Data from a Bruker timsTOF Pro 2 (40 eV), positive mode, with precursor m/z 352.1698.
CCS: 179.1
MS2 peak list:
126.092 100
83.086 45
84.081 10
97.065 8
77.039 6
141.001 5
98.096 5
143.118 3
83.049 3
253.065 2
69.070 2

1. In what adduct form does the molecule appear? [M+H]+
2. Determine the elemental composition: C17H25N3O3S
3. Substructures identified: sulfonamide; urea; benzene ring; piperidine; piperazine
4. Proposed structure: CC1CCN(C(=O)N2CCN(S(=O)(=O)c3ccccc3)CC2)CC1
